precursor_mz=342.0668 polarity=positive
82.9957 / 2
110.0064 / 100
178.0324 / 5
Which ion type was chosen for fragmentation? [M+H]+. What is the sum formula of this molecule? C15H11N5O3S. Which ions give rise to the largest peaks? 178.0324 C9H8NOS+. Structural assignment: c1cncc(-c2noc(=O)n2Cc2nc(-c3cccs3)oc2C)n1. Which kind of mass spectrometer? Bruker timsTOF Pro 2. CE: 60 eV. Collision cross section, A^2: 174.9.
